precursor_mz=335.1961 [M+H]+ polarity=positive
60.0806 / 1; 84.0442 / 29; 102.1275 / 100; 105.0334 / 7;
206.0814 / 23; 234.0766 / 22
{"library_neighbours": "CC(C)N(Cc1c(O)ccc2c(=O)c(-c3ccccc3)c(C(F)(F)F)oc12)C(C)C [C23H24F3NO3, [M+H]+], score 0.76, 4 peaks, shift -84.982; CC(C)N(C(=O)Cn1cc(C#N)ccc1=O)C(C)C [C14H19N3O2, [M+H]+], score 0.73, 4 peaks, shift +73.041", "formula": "C18H26N2O4", "fragments": "206.0814 C11H12NO3+; 102.1275 C6H16N+; 84.0442 C4H6NO+", "diagnostic_ions": "105.0334 = benzoyl", "class": "Amino acids, peptides, and analogues", "groups": "carboxylic acid; amide; benzene ring", "name": "proglumide", "smiles": "CCCN(CCC)C(=O)C(CCC(=O)O)NC(=O)c1ccccc1", "instrument": "Orbitrap ID-X", "collision_energy": "NCE 20"}
